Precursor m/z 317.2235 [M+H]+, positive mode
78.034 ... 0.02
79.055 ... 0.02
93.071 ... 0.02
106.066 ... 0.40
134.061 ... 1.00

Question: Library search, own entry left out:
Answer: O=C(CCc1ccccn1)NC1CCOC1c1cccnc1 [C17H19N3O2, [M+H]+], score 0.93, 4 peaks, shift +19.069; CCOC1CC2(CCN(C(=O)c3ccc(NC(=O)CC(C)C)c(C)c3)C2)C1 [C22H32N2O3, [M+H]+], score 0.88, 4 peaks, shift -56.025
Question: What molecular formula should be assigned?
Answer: C19H28N2O2
Question: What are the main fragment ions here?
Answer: 134.061 C8H8NO+; 106.066 C7H8N+
Question: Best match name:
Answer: N-{3-ethoxyspiro[3.5]nonan-1-yl}-3-(pyridin-2-yl)propanamide
Question: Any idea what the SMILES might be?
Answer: CCOC1CC(NC(=O)CCc2ccccn2)C12CCCCC2
Question: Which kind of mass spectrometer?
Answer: Bruker timsTOF Pro 2
Question: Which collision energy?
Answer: 40 eV
Question: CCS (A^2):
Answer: 183.2
